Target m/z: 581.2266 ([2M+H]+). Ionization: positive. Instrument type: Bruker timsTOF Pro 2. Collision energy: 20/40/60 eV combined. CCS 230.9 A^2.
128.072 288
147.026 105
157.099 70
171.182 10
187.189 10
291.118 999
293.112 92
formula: C15H18N2O2S
precursor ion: C30H37N4O4S2+
fragments: 147.026 C9H7S+, 128.072 C6H10NO2+
smiles: CC1CC(O)CN1C(=O)NCc1cc2ccccc2s1
name: N-[(1-benzothiophen-2-yl)methyl]-4-hydroxy-2-methylpyrrolidine-1-carboxamide
